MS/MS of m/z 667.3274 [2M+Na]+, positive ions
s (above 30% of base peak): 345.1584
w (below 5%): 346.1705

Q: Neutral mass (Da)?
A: 322.1693
Q: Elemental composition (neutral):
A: C17H23FN2O3
Q: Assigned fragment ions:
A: 345.1584 C17H23FN2NaO3+
Q: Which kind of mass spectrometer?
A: Bruker timsTOF Pro 2
Q: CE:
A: 40 eV
Q: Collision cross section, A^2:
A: 264.4
